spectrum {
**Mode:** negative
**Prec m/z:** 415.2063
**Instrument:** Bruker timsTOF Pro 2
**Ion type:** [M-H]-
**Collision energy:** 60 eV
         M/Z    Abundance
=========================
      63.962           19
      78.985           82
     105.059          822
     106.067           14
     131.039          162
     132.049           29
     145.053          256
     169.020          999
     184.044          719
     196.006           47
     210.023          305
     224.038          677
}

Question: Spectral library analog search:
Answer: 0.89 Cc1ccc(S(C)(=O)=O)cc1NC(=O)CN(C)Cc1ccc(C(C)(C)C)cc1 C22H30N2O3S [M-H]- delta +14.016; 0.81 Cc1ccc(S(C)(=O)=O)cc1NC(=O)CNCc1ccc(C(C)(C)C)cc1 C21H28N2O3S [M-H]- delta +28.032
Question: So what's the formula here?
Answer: C23H32N2O3S
Question: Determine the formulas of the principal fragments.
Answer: 224.038 C10H10NO3S-; 210.023 C9H8NO3S-; 184.044 C8H10NO2S-; 169.020 C7H7NO2S-; 105.059 C7H7N-
Question: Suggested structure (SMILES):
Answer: Cc1ccc(S(C)(=O)=O)cc1NC(=O)CNC(c1ccc(C(C)C)cc1)C(C)C
